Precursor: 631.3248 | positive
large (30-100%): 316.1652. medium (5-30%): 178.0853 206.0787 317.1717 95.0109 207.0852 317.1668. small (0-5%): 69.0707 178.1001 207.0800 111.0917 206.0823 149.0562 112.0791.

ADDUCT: [2M+H]+
NEUTRAL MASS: 315.1583
FORMULA: C17H21N3O3
PRECURSOR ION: C34H43N6O6+
RDBE: 9
SMILES: C1CN(C(=O)c2ccoc2)CCC1c1nc(C(C)C2CC2)no1
INSTRUMENT: Bruker timsTOF Pro 2
COLLISION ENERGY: 40 eV
CCS: 266.9
